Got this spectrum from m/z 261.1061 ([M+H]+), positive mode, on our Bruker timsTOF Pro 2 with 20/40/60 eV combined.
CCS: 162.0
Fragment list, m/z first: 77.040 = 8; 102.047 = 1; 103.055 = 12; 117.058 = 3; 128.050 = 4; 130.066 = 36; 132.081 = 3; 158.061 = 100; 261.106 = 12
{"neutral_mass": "260.0983", "precursor_ion": "C14H17N2OS+", "fragments": "158.061 C10H8NO+, 132.081 C9H10N+, 130.066 C9H8N+, 128.050 C9H6N+", "formula": "C14H16N2OS", "rdbe": "8", "groups": "amide; thioether; pyridine", "smiles": "Cc1cccn2cc(C(=O)NCC3CSC3)cc12"}
